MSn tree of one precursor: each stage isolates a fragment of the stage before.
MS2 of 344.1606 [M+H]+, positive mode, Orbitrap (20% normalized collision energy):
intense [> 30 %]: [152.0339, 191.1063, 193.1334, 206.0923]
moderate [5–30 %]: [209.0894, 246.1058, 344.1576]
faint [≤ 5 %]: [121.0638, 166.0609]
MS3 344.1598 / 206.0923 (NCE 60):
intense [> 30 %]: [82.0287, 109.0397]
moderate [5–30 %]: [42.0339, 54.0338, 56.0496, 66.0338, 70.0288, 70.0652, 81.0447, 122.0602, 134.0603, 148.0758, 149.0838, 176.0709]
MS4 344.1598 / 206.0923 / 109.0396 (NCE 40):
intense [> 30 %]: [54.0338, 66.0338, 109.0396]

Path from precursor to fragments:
C18H22N3O4+, minus C8H10O2 gives C10H12N3O2+, minus C5H7NO gives C5H5N2O+
formula	C18H21N3O4
smiles	COc1cccc(N2CCN(C(=O)c3c[nH]c(=O)cc3OC)CC2)c1
